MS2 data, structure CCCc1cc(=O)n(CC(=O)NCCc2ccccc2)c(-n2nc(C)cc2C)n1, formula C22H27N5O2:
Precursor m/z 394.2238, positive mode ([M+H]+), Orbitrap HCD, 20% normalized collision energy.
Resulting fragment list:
+++ (above 30% of base peak): 394.2235 [C22H28N5O2+]
++ (5-30%): 273.1347 [C14H17N4O2+], 233.1397 [C12H17N4O+], 245.1396 [C13H17N4O+]
